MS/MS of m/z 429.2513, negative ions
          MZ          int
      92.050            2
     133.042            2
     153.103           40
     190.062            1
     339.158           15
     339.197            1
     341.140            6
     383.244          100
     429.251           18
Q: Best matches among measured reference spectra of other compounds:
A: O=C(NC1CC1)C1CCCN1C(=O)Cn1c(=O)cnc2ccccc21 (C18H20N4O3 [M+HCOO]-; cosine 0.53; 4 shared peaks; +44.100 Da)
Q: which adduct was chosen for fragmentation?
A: [M+HCOO]-
Q: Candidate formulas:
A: C22H32N4O2 (+1.5 ppm), C19H36ClF3N2 (+3.1 ppm), C17H32F4N4O (+4.9 ppm), C15H37N4O5P (+7.7 ppm); 37 CHNOPSFCl formulas within 10 ppm
Q: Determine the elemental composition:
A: C22H32N4O2
Q: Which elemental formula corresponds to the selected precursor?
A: C23H33N4O4-
Q: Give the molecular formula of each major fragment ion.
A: 383.244 C22H31N4O2-, 153.103 C8H13N2O-
Q: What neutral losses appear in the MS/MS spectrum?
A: CH2O2 (formic acid from the adduct) to 383.244
Q: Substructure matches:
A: lactam; tertiary amine; urea; benzene ring; piperazine
Q: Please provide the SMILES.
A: CCC(CNC(=O)N1CC(=O)NC2CCCCC21)N1CCc2ccccc2C1
Q: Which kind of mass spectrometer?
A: Bruker timsTOF Pro 2
Q: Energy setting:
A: stepped 20/40/60 eV
Q: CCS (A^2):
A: 204.0
